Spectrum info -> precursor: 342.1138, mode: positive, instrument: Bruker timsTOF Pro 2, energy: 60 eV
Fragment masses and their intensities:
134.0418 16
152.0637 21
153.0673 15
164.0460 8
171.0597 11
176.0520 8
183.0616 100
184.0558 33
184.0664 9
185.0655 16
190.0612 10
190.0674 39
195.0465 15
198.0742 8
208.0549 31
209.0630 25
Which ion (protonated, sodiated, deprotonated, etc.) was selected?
[M+H]+
What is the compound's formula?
C19H16FNO4
Notes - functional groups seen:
carboxylic acid, nitrile, benzene ring, aryl fluoride
Elucidated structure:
CC(C)(Oc1cc2c(cc1-c1cc(F)cc(C#N)c1)CCO2)C(=O)O
